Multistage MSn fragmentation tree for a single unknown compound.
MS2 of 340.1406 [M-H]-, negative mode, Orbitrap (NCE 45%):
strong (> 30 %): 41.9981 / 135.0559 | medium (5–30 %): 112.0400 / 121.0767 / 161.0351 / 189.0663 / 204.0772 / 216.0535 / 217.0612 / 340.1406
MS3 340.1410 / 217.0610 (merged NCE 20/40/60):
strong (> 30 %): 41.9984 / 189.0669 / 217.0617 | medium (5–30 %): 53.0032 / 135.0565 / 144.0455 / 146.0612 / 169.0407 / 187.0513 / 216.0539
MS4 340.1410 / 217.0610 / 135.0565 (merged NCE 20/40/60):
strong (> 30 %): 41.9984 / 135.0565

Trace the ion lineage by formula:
C17H18N5O3-, minus C6H9N3 gives C11H9N2O3-, minus C4H2O2 gives C7H7N2O-
FORMULA	C17H19N5O3
SMILES	CN1C(=O)CC(C(=O)Nc2cccc(C(N)=O)c2)C1c1ccnn1C
